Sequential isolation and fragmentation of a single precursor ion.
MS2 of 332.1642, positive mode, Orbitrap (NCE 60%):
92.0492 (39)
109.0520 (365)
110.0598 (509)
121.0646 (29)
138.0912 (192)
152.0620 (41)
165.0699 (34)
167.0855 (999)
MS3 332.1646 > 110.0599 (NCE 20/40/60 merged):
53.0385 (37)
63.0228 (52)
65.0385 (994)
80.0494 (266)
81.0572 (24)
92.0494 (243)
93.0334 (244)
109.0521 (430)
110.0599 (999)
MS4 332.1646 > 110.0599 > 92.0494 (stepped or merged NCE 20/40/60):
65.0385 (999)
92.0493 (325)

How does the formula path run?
C22H22NO2+ -(C16H14O)-> C6H8NO+ -(H2O)-> C6H6N+
ADDUCT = [M+H]+
FORMULA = C22H21NO2
SMILES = O(CC)c1ccccc1NC(=O)Cc1ccc(-c2ccccc2)cc1
